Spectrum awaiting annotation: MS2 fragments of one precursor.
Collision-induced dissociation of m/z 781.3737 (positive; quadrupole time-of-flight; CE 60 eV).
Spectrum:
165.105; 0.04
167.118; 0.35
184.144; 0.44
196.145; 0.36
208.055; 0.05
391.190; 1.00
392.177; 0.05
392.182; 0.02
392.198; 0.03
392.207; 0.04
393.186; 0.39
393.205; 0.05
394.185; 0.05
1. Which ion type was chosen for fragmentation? [2M+H]+
2. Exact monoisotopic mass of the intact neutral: 390.1823
3. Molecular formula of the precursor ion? C40H55Cl2N8O4+
4. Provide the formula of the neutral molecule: C20H27ClN4O2
5. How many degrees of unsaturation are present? 9
6. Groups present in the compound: amide; secondary amine; urea; benzene ring; piperidine; pyrrolidine; aryl chloride
7. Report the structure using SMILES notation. N1(CCNC(=O)C2CNCC2c2ccc(Cl)cc2)CC2CCCCN2C1=O
